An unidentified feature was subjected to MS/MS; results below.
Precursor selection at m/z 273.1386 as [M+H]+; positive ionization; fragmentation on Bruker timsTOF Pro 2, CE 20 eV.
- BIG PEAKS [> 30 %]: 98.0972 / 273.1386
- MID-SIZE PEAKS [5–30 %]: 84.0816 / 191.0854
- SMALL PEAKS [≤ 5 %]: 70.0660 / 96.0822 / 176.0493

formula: C11H20N4O2S
smiles: CN1CCCC(N(C)S(=O)(=O)c2cn(C)cn2)C1
